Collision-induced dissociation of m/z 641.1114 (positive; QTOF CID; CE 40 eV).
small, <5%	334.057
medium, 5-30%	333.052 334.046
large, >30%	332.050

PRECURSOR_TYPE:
[2M+Na]+
Which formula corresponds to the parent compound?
C13H15N3O2S2
